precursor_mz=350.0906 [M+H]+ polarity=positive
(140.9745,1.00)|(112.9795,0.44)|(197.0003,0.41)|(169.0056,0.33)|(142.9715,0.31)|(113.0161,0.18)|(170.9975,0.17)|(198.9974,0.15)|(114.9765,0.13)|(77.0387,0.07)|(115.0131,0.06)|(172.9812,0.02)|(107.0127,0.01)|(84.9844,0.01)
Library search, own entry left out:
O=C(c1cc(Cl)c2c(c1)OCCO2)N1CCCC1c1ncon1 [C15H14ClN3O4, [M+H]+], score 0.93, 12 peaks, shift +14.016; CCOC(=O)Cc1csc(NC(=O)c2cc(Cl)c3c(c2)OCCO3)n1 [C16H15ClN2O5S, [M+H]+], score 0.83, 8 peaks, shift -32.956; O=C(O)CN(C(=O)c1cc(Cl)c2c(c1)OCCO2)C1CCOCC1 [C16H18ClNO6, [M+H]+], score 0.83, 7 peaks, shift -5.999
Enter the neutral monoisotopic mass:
349.0829
What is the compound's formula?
C16H16ClN3O4
Which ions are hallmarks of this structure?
77.0387 = phenyl
Unsaturation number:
10
Identify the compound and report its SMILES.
Cc1nc(C2CCCN2C(=O)c2cc(Cl)c3c(c2)OCCO3)no1
Instrument:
Bruker timsTOF Pro 2
CE:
60 eV
Collision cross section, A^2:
179.8
